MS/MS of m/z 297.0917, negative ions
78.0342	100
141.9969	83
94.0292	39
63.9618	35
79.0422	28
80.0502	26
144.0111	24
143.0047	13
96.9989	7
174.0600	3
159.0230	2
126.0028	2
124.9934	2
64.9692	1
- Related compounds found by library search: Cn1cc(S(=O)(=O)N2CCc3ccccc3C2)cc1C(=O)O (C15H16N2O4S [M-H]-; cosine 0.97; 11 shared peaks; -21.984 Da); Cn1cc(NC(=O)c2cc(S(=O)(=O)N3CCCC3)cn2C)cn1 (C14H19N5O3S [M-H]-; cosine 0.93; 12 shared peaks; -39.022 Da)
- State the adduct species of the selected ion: [M-H]-
- So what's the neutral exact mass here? 298.0987
- Formula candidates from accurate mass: C13H18N2O4S (+0.8 ppm), C12H23ClO4S (-5.3 ppm), C10H17ClF2N4O2 (-6.2 ppm); 46 CHNOPSFCl formulas within 10 ppm
- MolecularFormula: C13H18N2O4S
- Major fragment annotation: 144.0111 C5H6NO2S-, 143.0047 C5H5NO2S-, 141.9969 C5H4NO2S-, 96.9989 C4H3NS-, 94.0292 C5H4NO-, 80.0502 C5H6N-, 78.0342 C5H4N-, 63.9618 O2S-
- Predicted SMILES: Cn1cc(S(=O)(=O)N2CC3CCCC3C2)cc1C(=O)O
- Substance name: 1-methyl-4-{octahydrocyclopenta[c]pyrrole-2-sulfonyl}-1H-pyrrole-2-carboxylic acid
- Instrument: Bruker timsTOF Pro 2
- Energy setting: 60 eV
- CCS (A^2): 172.4
